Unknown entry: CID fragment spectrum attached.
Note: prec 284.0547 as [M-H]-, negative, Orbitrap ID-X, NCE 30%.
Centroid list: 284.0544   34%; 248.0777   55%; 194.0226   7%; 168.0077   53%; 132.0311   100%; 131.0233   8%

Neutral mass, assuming [M-H]-: 284.0547 + 1.0073 = 285.0620 Da.
Candidate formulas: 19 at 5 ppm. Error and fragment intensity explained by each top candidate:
C9H12N5O4P -2.5 ppm, 75%
C10H12ClN5O3 -3.1 ppm, 97%
C11H7N7O3 +3.3 ppm, 52%
The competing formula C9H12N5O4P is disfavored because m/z 248.0777, explained by C10H12ClN5O3 as C10H10N5O3-, is not a subformula ion of it.
Note: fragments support C10H12ClN5O3 best. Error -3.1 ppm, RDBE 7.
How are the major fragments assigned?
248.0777 C10H10N5O3-, loss of hydrogen chloride (ClH)
194.0226 C7H5ClN5-, loss of C3H6O3
168.0077 C5H3ClN5-, loss of C5H8O3
132.0311 C5H2N5-, loss of C5H9ClO3
131.0233 C5HN5-, loss of C5H10ClO3
Q: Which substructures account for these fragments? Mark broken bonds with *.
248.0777 *c1nc(N)c2ncn(C3CC(O)C(CO)O3)c2n1
194.0226 *CC(*)n1cnc2c(N)nc(Cl)nc21
168.0077 *n1cnc2c(N)nc(Cl)nc21
132.0311 *c1nc(N)c2ncn(*)c2n1
Assign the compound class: Purine 2-deoxyribonucleosides
The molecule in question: Cladribine (C10H12ClN5O3), SMILES Nc1nc(Cl)nc2c1ncn2C1CC(O)C(CO)O1.
